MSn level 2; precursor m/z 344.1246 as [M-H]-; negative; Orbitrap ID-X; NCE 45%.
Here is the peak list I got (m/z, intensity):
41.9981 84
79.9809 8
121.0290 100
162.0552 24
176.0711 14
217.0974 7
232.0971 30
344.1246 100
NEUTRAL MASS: 345.1325
FORMULA: C17H19N3O5
SMILES: CC1(c2cccc(C(=O)N3CC4COCC(C3)O4)c2)NC(=O)NC1=O
